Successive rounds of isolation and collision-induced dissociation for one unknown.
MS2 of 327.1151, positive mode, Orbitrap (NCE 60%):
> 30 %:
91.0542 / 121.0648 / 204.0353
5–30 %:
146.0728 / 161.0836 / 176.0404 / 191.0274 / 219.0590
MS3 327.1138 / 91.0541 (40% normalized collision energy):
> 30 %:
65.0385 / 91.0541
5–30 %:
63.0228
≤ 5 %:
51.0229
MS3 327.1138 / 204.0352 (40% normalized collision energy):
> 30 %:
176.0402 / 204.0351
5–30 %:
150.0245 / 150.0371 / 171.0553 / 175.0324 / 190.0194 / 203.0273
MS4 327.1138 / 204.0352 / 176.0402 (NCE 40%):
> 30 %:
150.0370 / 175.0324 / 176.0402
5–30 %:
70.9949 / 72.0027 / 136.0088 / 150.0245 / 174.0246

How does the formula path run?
C18H19N2O2S+, minus C11H12N2O2S gives C7H7+
C18H19N2O2S+, minus C8H11O gives C10H8N2OS+, minus CO gives C9H8N2S+
adduct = [M+H]+
formula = C18H18N2O2S
smiles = COc1ccc(Nc2nc(Cc3cccc(OC)c3)cs2)cc1
